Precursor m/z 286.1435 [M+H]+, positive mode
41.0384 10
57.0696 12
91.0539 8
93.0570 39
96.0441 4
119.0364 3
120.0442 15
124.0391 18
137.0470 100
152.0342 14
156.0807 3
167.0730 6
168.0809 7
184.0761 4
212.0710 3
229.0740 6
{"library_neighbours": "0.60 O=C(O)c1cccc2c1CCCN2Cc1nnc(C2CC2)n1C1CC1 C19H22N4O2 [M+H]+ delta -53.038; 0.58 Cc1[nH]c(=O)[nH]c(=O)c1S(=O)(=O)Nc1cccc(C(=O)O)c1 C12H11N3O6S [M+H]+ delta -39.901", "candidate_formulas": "C17H19NO3 (-0.9 ppm), C10H19N7OS (-3.4 ppm), C12H22F3NOS (-4.2 ppm); 15 CHNOPSFCl formulas within 5 ppm", "formula": "C17H19NO3", "fragments": "152.0342 C7H6NO3+; 137.0470 C7H7NO2+; 124.0391 C6H6NO2+; 120.0442 C7H6NO+; 93.0570 C6H7N+", "smiles": "N(CCCC)c1cc(C(=O)O)ccc1Oc1ccccc1", "instrument": "Orbitrap ID-X", "collision_energy": "60% (normalized)"}
